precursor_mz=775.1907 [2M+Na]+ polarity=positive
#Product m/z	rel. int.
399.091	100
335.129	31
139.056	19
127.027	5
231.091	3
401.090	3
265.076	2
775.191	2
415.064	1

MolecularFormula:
C17H17FN4O3S
Can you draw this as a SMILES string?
CCn1c(-c2ccccn2)nnc1S(=O)(=O)Cc1ccc(OC)c(F)c1
Instrument:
Bruker timsTOF Pro 2
Energy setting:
stepped 20/40/60 eV
Collision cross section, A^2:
262.5
